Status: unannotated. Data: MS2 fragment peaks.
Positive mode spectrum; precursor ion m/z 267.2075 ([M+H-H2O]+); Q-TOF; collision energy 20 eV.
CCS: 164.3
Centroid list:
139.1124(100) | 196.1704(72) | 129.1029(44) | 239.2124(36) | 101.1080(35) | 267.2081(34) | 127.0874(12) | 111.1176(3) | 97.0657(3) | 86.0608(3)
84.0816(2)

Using [M+H-H2O]+, the arithmetic 267.2075 + 17.0033 gives 284.2108 Da for M.
A 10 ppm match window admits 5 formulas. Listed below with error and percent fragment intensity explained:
C15H28N2O3 +2.8 ppm, 100%
C8H25FN8O2 +8.2 ppm, 40%
C10H26F2N6O -9.9 ppm, 13%
Peak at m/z 139.1124: consistent with C9H15O+ from C15H28N2O3, impossible for C8H25FN8O2.
Formula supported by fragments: C15H28N2O3, +2.8 ppm, RDBE 3.
What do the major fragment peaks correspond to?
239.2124 C14H27N2O+, loss of carbon monoxide (CO)
196.1704 C12H22NO+, loss of C3H5NO
139.1124 C9H15O+, loss of C6H12N2O
129.1029 C6H13N2O+, loss of C9H14O
101.1080 C5H13N2+, loss of C10H14O2
Fragment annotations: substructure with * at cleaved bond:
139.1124 *C(=O)CC(*)(CCC)CCC
129.1029 *N1CCCNC(=O)C1C
Conclusion: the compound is C(=O)(CC(O)(CCC)CCC)N1CCCNC(=O)C1C, formula C15H28N2O3.
